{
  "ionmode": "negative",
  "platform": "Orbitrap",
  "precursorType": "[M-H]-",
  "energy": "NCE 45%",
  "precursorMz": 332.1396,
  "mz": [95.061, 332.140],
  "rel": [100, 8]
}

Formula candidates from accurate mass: C17H23ClF3N (-0.7 ppm), C20H19N3O2 (-2.6 ppm), C9H21F2N5O6 (+2.7 ppm), C11H21FN7O2P (-2.9 ppm), C12H26ClF2N3OS (+4.7 ppm); 23 CHNOPSFCl formulas within 5 ppm. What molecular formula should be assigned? C20H19N3O2. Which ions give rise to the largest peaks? 95.061 C5H7N2-. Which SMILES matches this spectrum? c1c(C)cccc1C(=O)Nc1ccc(C(=O)n2nc(C)cc2C)cc1.
